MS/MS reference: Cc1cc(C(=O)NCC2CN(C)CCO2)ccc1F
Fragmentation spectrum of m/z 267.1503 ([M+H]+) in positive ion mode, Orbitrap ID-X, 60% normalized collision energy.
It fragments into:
M/Z       RA
137.0394  100
109.0445  56
137.0507  30
127.0550  19
83.0289   6
114.0910  5
70.0649   5
58.0649   4
86.0961   4
123.0601  3
44.0493   3
45.0334   2
